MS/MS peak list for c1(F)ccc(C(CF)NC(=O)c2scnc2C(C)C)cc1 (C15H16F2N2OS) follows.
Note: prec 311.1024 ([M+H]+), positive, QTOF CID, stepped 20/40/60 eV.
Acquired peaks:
82.0662 3
86.0068 3
99.0270 6
101.0394 4
110.0608 2
112.0222 24
113.0298 22
121.0456 4
126.0378 3
128.0535 28
141.0518 3
154.0330 4
161.0770 3
171.0593 10
291.0971 3
311.1034 100
